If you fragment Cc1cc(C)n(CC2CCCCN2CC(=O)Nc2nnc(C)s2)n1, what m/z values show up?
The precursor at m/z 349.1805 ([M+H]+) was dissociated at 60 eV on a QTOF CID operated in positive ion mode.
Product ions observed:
s, 30-100%:
82.0654 [C5H8N+]; 110.0971 [C7H12N+]
m, 5-30%:
81.0703 [C6H9+]; 95.0736 [C6H9N+]; 98.0974 [C6H12N+]; 99.0019 [C3H3N2S+]; 128.0284 [C4H6N3S+]; 138.0917 [C8H12NO+]
Collision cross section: 183.6
